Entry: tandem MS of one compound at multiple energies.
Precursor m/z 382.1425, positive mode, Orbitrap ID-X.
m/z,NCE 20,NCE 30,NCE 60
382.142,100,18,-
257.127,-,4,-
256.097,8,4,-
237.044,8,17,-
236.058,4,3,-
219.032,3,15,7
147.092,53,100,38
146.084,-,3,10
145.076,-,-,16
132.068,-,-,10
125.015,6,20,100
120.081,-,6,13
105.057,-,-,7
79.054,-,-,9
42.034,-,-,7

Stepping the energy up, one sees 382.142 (C20H21ClN5O+) lose its lead to 125.015 (C7H6Cl+).
1. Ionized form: [M+H]+
2. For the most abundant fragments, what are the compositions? 219.032 C11H8ClN2O+; 147.092 C9H11N2+; 145.076 C9H9N2+; 132.068 C8H8N2+; 125.015 C7H6Cl+; 120.081 C8H10N+
3. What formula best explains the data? C20H20ClN5O
4. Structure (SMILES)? CN(C)c1ccc(C=NNC(=O)c2ccn(Cc3ccc(Cl)cc3)n2)cc1
5. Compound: 1-(4-chlorobenzyl)-N'-[4-(dimethylamino)benzylidene]-1H-pyrazole-3-carbohydrazide
